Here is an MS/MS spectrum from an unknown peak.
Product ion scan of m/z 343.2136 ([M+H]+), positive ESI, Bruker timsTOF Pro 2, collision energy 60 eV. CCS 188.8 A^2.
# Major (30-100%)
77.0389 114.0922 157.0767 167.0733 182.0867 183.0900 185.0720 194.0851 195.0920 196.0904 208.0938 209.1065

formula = C19H26N4O2
smiles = CCNC(=O)c1cn(-c2ccccc2)nc1C1CCCN(CCO)C1
